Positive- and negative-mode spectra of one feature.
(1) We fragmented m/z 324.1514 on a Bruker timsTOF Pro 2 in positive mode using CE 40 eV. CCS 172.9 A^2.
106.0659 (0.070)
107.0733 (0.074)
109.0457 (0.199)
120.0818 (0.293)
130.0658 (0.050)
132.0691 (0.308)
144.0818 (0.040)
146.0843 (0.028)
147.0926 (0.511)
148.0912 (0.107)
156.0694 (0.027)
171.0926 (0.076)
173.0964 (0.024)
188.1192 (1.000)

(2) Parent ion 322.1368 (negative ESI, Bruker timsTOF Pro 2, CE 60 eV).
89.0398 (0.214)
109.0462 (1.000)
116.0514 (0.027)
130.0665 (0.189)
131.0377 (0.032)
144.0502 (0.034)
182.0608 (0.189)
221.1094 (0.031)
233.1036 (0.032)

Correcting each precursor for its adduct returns 323.1441 from 324.1514 as [M+H]+, 323.1441 from 322.1368 as [M-H]-.
Question: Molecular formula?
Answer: C19H18FN3O
Question: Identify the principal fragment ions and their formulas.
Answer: from the [M-H]- precursor, 131.0377 C8H5NO-, 109.0462 C7H6F-, 89.0398 C7H5-
Question: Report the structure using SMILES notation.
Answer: Cc1ccc(-n2nc(C)cc2NC(=O)Cc2ccccc2F)cc1
